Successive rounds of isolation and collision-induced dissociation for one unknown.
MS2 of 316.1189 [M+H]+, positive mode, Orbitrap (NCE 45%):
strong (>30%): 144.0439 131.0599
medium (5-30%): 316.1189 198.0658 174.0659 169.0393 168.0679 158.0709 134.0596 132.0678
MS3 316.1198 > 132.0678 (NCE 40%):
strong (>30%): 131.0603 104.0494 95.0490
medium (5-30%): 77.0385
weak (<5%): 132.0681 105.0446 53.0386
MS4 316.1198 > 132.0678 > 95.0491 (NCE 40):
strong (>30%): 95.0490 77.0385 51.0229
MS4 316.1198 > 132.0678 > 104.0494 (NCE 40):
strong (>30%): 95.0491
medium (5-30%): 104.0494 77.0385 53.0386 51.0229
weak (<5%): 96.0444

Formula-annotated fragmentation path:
C18H14N5O+ -(C10H6N3O)-> C8H8N2+ -(CH2N)-> C7H6N+
{"formula": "C18H13N5O", "smiles": "c1cc(-c2nc(Cn3cnc4ccccc43)no2)c2[nH]ccc2c1"}
